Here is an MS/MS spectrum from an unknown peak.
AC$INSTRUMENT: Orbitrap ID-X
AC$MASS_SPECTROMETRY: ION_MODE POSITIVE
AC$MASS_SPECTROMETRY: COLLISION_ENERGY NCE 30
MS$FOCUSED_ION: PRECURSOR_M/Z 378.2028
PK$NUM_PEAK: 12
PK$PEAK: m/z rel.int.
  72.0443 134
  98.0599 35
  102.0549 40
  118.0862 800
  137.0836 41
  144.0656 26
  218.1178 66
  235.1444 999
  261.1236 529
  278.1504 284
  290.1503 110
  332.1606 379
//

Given [M+H]+, one obtains M = 378.2028 - 1.0073 = 377.1955 Da.
Only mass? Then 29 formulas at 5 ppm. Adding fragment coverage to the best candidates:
C10H29FN7O5P +0.9 ppm, 98%
C19H27N3O5 +1.2 ppm, 100%
C17H29F2N3O2S +1.8 ppm, 98%
C13H28N7O4P +3.9 ppm, 98%
Of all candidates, C19H27N3O5 explains the product ions best (+1.2 ppm, RDBE 8).
How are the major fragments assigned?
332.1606 C17H22N3O4+, loss of ethanol (C2H6O)
278.1504 C14H20N3O3+, loss of C5H8O2
261.1236 C14H17N2O3+, loss of C5H11NO2
235.1444 C13H19N2O2+, loss of C6H9NO3
118.0862 C5H12NO2+, loss of C14H16N2O3
Substructure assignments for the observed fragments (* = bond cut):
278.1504 *NC(=O)NCC1CC(=O)N(c2ccc(OCC)cc2)C1
261.1236 *C(=O)NCC1CC(=O)N(c2ccc(OCC)cc2)C1
235.1444 *NCC1CC(=O)N(c2ccc(OCC)cc2)C1
118.0862 *NCCC(=O)OCC
With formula C19H27N3O5, the structure that explains the spectrum is C(=O)(CCNC(=O)NCC1CC(=O)N(c2ccc(OCC)cc2)C1)OCC.
